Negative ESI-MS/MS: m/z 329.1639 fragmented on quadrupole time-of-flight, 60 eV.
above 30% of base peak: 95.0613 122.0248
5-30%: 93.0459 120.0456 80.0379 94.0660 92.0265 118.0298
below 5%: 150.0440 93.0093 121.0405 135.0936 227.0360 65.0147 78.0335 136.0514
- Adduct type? [M-H]-
- So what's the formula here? C17H22N4O3
- Structure, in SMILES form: CCc1c(C(=O)NCc2ccc([N+](=O)[O-])cc2)cnn1C(C)(C)C
